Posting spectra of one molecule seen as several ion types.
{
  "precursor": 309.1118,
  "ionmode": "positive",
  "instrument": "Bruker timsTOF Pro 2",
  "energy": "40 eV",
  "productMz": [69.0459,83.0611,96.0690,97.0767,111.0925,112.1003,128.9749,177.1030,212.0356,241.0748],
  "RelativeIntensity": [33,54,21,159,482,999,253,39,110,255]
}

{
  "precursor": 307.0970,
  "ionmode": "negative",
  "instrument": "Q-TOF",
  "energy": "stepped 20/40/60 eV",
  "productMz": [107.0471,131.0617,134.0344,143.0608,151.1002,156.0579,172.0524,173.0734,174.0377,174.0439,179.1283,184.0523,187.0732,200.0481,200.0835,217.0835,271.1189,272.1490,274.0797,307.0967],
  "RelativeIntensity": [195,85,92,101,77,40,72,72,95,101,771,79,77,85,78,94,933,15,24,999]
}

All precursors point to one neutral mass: 308.1045 from 309.1118 as [M+H]+; 308.1043 from 307.0970 as [M-H]-.
1. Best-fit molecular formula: C14H17ClN4O2
2. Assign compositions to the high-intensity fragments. from the [M-H]- precursor, 271.1189 C14H15N4O2-, 200.0481 C9H11ClNO2-, 179.1283 C9H15N4-, 134.0344 C6H4N3O-, 107.0471 C5H5N3-
3. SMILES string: C(=O)(c1ccc(Cl)o1)N1CCN(CC)C(c2ncc[nH]2)C1
